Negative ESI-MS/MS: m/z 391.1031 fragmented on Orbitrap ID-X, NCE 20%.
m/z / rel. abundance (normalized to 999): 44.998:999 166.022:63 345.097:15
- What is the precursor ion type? [M+HCOO]-
- Formula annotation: C14H14F4N4O2
- What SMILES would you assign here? Cn1c(C(F)(F)F)nn(CCNC(=O)Cc2ccc(F)cc2)c1=O
